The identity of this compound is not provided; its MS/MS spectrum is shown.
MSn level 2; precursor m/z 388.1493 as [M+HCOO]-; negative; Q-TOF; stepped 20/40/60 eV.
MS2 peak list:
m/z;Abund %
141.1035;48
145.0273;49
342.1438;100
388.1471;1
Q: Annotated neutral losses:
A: CH2O2 (formic acid from the adduct) to 342.1438
Q: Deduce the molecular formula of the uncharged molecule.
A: C16H20F3N3O2
Q: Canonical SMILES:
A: CC(=O)N1CCCN(C(=O)NCCc2cc(F)c(F)c(F)c2)CC1
Q: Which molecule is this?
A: 4-acetyl-N-[2-(3,4,5-trifluorophenyl)ethyl]-1,4-diazepane-1-carboxamide
